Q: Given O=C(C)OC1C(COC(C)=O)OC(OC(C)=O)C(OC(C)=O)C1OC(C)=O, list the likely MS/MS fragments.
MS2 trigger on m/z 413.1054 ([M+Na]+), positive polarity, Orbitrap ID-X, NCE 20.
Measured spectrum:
pk 109.0281 28
pk 127.0387 5
pk 169.0495 17
pk 191.0327 5
pk 211.0604 9
pk 233.0420 9
pk 251.0524 54
pk 293.0633 33
pk 353.0840 100
pk 413.1049 25
